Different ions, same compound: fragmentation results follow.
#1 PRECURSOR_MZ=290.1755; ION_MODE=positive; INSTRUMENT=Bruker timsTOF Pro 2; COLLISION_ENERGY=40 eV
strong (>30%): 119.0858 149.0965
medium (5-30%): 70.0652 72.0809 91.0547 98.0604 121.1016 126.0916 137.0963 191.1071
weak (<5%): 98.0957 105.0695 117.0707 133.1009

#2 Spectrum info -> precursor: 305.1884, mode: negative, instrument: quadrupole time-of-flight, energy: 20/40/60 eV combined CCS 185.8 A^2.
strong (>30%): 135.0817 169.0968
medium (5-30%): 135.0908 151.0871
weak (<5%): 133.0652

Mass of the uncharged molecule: 306.1948 from 290.1755 as [M+H-NH3]+; 306.1957 from 305.1884 as [M-H]-.
formula: C17H26N2O3
fragments: from the [M+H-NH3]+ precursor, 191.1071 C12H15O2+; 149.0965 C10H13O+; 137.0963 C9H13O+; 126.0916 C7H12NO+; 119.0858 C9H11+
name: 2,2-dimethyl-3-[3-(2,3,5-trimethylphenoxy)propanamido]propanamide
smiles: Cc1cc(C)c(C)c(OCCC(=O)NCC(C)(C)C(N)=O)c1
